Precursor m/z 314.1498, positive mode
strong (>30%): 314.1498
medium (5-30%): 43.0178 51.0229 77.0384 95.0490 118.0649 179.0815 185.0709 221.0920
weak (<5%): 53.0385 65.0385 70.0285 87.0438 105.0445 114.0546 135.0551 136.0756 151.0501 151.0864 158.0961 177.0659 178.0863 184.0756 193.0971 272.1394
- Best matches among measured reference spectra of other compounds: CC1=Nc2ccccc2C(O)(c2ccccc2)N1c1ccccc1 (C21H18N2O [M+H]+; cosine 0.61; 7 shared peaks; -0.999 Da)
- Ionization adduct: [M+H]+
- MolecularFormula: C17H19N3O3
- Precursor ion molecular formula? C17H20N3O3+
- Assign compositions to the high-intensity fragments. 221.0920 C11H13N2O3+; 185.0709 C11H9N2O+; 179.0815 C9H11N2O2+; 51.0229 C4H3+; 43.0178 C2H3O+
- Do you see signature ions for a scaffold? 77.0384 = phenyl
- What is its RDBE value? 10
- Propose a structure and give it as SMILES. CC(=O)c1c(N2CCOCC2)nc(=O)n(-c2ccccc2)c1C
- So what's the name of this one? 5-acetyl-6-methyl-4-(4-morpholinyl)-1-phenyl-2(1H)-pyrimidinone
- Which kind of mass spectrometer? Orbitrap ID-X, MSn scans merged into one pseudo-MS2
- Collision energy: NCE 20/40/45/60 merged
